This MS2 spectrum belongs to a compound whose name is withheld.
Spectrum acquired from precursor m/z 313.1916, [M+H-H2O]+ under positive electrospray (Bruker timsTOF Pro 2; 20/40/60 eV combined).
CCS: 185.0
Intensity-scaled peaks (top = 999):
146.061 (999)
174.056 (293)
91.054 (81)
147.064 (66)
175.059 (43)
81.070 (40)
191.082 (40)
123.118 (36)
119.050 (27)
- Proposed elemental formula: C19H26N2O3
- Inferred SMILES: C1CCCCC1C(C)(O)CNC(=O)CN1Cc2ccccc2C1=O
